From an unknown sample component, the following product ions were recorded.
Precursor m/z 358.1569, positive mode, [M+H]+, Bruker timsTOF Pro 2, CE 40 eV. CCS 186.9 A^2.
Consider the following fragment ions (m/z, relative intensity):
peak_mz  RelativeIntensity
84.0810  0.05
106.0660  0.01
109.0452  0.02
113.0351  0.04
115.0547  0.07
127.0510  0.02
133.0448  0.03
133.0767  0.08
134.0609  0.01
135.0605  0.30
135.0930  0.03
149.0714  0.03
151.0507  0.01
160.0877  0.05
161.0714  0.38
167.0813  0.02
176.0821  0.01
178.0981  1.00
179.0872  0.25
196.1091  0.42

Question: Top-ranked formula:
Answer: C19H20FN3O3
Question: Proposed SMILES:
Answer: O=C(O)c1cn[nH]c1C1CCCCN1C(=O)CC=Cc1cccc(F)c1
